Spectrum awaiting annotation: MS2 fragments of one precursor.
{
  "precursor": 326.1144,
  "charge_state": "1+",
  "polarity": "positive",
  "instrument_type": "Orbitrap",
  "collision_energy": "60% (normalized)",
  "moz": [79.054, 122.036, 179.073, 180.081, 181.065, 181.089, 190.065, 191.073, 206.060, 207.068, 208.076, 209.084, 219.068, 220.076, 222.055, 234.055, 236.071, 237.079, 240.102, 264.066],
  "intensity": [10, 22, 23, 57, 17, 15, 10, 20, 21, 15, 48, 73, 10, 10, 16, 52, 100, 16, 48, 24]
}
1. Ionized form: [M+H]+
2. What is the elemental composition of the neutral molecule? C17H15N3O4
3. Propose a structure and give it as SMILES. COc1ccc(-n2nnc(C(=O)O)c2-c2ccccc2)cc1OC
